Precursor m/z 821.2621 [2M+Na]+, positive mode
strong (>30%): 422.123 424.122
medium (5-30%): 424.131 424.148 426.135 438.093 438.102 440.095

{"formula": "C21H22ClN3O3", "fragments": "422.123 C21H22ClN3NaO3+", "instrument": "Bruker timsTOF Pro 2", "collision_energy": "40 eV", "ccs": "274.5"}
